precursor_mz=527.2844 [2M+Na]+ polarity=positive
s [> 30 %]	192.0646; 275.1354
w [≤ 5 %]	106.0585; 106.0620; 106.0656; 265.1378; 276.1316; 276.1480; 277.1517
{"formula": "C13H20N2O3", "precursor_ion": "C26H40N4NaO6+", "smiles": "O=C(O)C(CNC(=O)N1CC2CC1C2)C1CCC1", "instrument": "Bruker timsTOF Pro 2", "collision_energy": "40 eV", "ccs": "231.1"}
